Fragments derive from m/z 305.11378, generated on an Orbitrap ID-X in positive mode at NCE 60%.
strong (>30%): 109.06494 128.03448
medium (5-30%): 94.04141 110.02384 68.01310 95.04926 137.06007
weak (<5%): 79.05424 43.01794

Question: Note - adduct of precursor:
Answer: [M+H]+
Question: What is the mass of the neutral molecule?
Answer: 304.1059
Question: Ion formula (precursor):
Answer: C15H17N2O5+
Question: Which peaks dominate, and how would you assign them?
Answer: 110.02384 C5H4NO2+; 109.06494 C7H9O+; 94.04141 C6H6O+
Question: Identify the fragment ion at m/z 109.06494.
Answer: C7H9O+
Question: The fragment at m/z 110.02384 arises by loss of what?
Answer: C10H13NO3
Question: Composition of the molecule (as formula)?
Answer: C15H16N2O5
Question: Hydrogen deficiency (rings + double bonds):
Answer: 9
Question: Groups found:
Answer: carboxylic acid; amide; methoxy; benzene ring
Question: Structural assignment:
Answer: COc1cccc(C(CC(=O)O)NC(=O)c2ncoc2C)c1
